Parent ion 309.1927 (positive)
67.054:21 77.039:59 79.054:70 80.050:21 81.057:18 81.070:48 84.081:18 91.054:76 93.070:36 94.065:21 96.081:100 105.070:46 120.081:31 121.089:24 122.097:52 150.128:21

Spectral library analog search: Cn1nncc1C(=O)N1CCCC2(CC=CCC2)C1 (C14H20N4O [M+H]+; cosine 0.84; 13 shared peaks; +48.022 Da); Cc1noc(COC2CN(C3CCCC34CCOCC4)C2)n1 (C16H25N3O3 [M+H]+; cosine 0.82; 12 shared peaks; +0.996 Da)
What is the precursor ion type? [M+H]+
Mass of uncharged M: 308.1848
Candidate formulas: C15H24N4O3 (+1.9 ppm), C13H29N2O4P (-3.5 ppm), C9H25N8O2P (+5.2 ppm), C14H28O7 (+6.2 ppm), C15H27ClF2N2 (+7.6 ppm); 15 CHNOPSFCl formulas within 10 ppm
Which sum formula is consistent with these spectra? C15H24N4O3
Determine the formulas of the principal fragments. 96.081 C6H10N+, 91.054 C7H7+, 79.054 C6H7+
Q: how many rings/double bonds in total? 6
What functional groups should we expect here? urea, piperidine
Identify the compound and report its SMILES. C1C(CC2CCOC2)CCCN1C(=O)NCc1nonc1C
Which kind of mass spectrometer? Bruker timsTOF Pro 2
Collision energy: 60 eV
Collision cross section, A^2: 168.6
